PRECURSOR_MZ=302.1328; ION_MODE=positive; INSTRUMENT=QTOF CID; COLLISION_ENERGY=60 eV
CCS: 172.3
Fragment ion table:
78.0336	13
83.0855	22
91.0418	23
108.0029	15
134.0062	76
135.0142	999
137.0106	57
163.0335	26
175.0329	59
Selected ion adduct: [M+H]+
Precursor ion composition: C16H20N3OS+
Note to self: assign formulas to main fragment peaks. 175.0329 C9H7N2S+
Note: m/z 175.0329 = C9H7N2S+
Elemental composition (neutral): C16H19N3OS
Translate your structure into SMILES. c1(-c2ccccn2)csc(CNC(=O)C(C)CC(=C)C)n1
So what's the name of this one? 2,4-dimethyl-N-{[4-(pyridin-2-yl)-1,3-thiazol-2-yl]methyl}pent-4-enamide
